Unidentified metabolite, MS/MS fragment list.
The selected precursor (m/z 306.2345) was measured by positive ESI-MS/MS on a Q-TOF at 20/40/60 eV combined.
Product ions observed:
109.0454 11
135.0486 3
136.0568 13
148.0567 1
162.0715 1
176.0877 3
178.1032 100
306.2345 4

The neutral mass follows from [M+H]+ as 306.2345 - 1.0073 = 305.2272 Da.
Even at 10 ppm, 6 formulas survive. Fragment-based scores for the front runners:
C18H28FN3 +1.6 ppm, 100%
C10H27N9O2 -5.1 ppm, 0%
C13H31N5OS +7.5 ppm, 76%
Alternative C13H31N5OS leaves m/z 136.0568 unexplained; C18H28FN3 annotates it as C8H7FN+.
Top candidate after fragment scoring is C18H28FN3 at +1.6 ppm with RDBE 6.
Assign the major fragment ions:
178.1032 C11H13FN+, loss of C7H16N2
176.0877 C11H11FN+, loss of C7H18N2
136.0568 C8H7FN+, loss of C10H22N2
109.0454 C7H6F+, loss of C11H23N3; fluorobenzyl
Putative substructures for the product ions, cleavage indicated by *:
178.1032 *Cc1c(F)cccc1N1CCCC1
176.0877 *Cc1c(F)cccc1N1CCCC1
109.0454 *Cc1c(*)cccc1F
The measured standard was 1-(1-{[2-fluoro-6-(pyrrolidin-1-yl)phenyl]methyl}piperidin-4-yl)ethan-1-amine (C18H28FN3), SMILES C(C)(N)C1CCN(Cc2c(F)cccc2N2CCCC2)CC1.
Note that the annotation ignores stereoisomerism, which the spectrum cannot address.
